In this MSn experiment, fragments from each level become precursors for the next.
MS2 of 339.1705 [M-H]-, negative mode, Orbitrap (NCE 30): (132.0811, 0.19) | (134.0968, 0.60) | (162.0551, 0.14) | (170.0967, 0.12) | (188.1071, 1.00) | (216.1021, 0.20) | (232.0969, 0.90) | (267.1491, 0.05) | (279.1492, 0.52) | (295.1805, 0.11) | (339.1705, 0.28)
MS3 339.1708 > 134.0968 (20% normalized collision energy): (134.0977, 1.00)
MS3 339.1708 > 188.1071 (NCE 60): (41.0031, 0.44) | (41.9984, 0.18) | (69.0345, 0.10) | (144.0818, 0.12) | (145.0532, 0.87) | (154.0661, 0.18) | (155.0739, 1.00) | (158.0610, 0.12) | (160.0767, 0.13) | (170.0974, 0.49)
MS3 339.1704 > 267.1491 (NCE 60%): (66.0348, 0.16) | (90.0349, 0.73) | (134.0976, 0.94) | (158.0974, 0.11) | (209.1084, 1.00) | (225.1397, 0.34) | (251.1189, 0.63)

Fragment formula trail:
C20H23N2O3- -(C11H11NO3)-> C9H12N-
C20H23N2O3- -(C8H9NO2)-> C12H14NO-
C20H23N2O3- -(C3H4O2)-> C17H19N2O-
- Candidate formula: C20H24N2O3
- Structure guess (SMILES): CCc1cccc(C)c1NC(=O)CC(NCc1ccccc1)C(=O)O
